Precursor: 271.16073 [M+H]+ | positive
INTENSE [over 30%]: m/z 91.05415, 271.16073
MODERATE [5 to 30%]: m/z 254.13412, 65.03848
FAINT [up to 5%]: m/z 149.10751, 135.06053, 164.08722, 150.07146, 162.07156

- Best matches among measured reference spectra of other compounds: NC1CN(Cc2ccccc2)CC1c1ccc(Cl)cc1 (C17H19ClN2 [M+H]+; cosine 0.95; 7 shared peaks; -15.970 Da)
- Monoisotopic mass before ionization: 270.1532
- Formulas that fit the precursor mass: C17H19FN2 (+0.8 ppm), C7H17F3N8 (+2.3 ppm), C9H23FN4O2S (+3.3 ppm), C14H20F2N2O (-3.4 ppm); 5 CHNOPSFCl formulas within 5 ppm
- Suggest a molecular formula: C17H19FN2
- Precursor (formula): C17H20FN2+
- Major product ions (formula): 254.13412 C17H17FN+; 91.05415 C7H7+
- Translate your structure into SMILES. NC1CN(Cc2ccccc2)CC1c1ccc(F)cc1
- Which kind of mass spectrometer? Orbitrap ID-X, MSn scans merged into one pseudo-MS2
- Collision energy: merged NCE 20/30/40/60
